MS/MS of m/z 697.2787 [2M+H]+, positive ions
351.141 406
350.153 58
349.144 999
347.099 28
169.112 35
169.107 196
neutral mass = 348.1353
formula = C17H21ClN4O2
smiles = c1cc(Cl)c2c(c1)C(NC(=O)c1cn(C(C)(C)C)nn1)CCCO2
instrument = Bruker timsTOF Pro 2
collision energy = 20 eV
ccs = 254.0
